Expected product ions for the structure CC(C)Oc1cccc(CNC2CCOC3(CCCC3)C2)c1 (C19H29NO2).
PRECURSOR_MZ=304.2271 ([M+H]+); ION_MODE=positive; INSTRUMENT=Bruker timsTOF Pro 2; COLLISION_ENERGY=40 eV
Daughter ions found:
Intense, >30%: 149.096 [C10H13O+] / 107.050 [C7H7O+]. Moderate, 5-30%: 77.039 [C6H5+]. Faint, <5%: 222.149 [C13H20NO2+] / 133.065 [C9H9O+] / 121.102 [C9H13+] / 109.102 [C8H13+] / 93.070 [C7H9+] / 85.065 [C5H9O+] / 79.055 [C6H7+].
